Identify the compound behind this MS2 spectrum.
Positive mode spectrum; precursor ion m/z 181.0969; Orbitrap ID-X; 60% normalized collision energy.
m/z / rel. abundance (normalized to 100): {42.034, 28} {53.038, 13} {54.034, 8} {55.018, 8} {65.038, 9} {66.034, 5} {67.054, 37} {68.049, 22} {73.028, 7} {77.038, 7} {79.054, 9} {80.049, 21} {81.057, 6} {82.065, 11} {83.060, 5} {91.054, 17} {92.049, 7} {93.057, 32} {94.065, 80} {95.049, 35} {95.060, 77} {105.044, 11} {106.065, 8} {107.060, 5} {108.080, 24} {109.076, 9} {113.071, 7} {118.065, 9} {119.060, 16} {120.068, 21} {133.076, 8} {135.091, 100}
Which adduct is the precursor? [M+H]+
Formula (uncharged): C9H12N2O2
Resolved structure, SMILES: Cn1ncc2c1CC(C(=O)O)CC2
Compound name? 1-methyl-4,5,6,7-tetrahydro-1H-indazole-6-carboxylic acid
